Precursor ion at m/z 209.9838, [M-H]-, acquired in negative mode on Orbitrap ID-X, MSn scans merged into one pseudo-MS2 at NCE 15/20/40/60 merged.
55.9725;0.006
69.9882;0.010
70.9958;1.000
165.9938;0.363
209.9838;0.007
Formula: C6H4F3NO2S
Smiles: Cc1nc(C(F)(F)F)sc1C(=O)O
